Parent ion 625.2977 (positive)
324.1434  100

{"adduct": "[2M+Na]+", "formula": "C15H19N5O2", "instrument": "Bruker timsTOF Pro 2", "collision_energy": "60 eV", "ccs": "241.1"}
